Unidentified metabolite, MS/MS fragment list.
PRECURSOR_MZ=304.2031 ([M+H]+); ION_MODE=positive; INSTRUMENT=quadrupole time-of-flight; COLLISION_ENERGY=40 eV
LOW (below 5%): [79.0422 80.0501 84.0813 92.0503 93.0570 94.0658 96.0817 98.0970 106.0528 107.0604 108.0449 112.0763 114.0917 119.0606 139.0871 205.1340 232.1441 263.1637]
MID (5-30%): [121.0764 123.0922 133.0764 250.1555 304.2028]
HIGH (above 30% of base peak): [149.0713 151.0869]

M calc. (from [M+H]+): 304.2031 - 1.0073 = 303.1958 Da
Only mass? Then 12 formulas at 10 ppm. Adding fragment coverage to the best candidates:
C10H25N9S +1.5 ppm, 22%
C17H25N3O2 +3.8 ppm, 97%
C12H26ClN7 +6.6 ppm, 74%
C10H22FN9O +8.9 ppm, 49%
Formula C17H25N3O2 matches the most product ion signal (+3.8 ppm, 7 rings plus double bonds).
With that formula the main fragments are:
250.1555 C13H20N3O2+, loss of C4H6
151.0869 C8H11N2O+, loss of C9H15NO
149.0713 C8H9N2O+, loss of C9H17NO
133.0764 C8H9N2+, loss of C9H17NO2
123.0922 C7H11N2+, loss of C10H15NO2
121.0764 C7H9N2+, loss of C10H17NO2
94.0658 C6H8N+, loss of C11H18N2O2
Identified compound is 3-[3-(cyclopropylmethoxy)piperidine-1-carbonyl]-N,N-dimethylpyridin-4-amine; C17H25N3O2; CN(C)c1ccncc1C(=O)N1CCCC(OCC2CC2)C1
